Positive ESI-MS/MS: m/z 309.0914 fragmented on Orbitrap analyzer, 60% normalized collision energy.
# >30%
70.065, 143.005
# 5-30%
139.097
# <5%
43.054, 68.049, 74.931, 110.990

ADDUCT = [M+H]+
FORMULA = C14H14ClFN4O
SMILES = O=C(Cc1c(F)cccc1Cl)N1CCC(n2nccn2)C1
